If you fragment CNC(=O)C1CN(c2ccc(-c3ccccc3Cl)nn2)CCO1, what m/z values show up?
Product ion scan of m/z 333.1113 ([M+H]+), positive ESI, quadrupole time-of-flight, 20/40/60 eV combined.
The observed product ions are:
strong (>30%): 333.1122 [C16H18ClN4O2+] 274.0748 [C14H13ClN3O+] 218.0485 [C11H9ClN3+]
medium (5-30%): 246.0435 [C12H9ClN3O+] 232.0616 191.0272 189.0220 [C10H6ClN2+] 111.0001 [C6H4Cl+]
CCS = 176.3
